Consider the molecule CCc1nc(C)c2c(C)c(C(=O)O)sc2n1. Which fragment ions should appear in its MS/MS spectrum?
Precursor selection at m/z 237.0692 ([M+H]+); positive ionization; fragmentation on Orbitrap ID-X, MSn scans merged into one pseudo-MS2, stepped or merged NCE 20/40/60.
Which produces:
mz,intensity,formula
65.038,7,
94.995,3,
109.011,5,
122.006,9,
136.021,32,
137.029,7,
150.037,3,
163.032,4,C8H7N2S+
176.040,5,C9H8N2S+
177.048,30,C9H9N2S+
178.056,88,C9H10N2S+
191.064,5,C10H11N2S+
192.072,3,C10H12N2S+
193.079,29,C10H13N2S+
222.046,60,C10H10N2O2S+
237.069,100,C11H13N2O2S+
